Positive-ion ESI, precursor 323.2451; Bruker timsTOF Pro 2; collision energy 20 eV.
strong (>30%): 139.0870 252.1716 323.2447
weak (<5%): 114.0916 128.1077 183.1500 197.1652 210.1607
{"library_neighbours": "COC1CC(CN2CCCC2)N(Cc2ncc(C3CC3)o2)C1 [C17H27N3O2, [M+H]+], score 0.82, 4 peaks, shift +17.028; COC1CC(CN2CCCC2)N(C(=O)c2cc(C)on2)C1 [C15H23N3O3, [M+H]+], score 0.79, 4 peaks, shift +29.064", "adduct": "[M+H]+", "formula": "C17H30N4O2", "name": "4-{[(2S,4S)-4-methoxy-2-[(pyrrolidin-1-yl)methyl]pyrrolidin-1-yl]methyl}-1-(2-methoxyethyl)-1H-pyrazole", "smiles": "COCCn1cc(CN2CC(OC)CC2CN2CCCC2)cn1"}
